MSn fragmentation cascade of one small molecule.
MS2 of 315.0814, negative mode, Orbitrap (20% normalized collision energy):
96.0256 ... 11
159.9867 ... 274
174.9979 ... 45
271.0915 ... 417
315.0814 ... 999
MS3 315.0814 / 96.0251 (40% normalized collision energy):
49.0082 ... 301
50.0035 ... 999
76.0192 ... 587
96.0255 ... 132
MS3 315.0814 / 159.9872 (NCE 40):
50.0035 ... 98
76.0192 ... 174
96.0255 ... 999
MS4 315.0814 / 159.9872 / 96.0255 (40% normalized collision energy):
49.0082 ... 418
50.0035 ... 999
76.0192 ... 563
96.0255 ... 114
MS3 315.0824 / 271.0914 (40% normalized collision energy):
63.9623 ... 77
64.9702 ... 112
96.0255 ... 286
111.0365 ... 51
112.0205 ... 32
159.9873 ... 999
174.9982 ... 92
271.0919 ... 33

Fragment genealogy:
C13H16FN2O4S-, minus C8H13NO4S gives C5H3FN-
C13H16FN2O4S-, minus C8H13NO2 gives C5H3FNO2S-, minus O2S gives C5H3FN-
C13H16FN2O4S-, minus CO2 gives C12H16FN2O2S-
1. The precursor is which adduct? [M-H]-
2. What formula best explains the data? C13H17FN2O4S
3. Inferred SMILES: CCC1(C(=O)O)CCN(S(=O)(=O)c2cncc(F)c2)CC1
